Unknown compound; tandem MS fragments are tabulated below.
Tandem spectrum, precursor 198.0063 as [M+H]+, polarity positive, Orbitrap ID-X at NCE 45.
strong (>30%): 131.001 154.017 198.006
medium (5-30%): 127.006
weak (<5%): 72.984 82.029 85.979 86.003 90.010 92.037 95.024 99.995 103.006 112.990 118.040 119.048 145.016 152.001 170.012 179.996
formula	C7H4ClN3O2
groups	carboxylic acid, imidazole, pyrimidine, aryl chloride
smiles	O=C(O)c1cnc2ncc(Cl)cn12
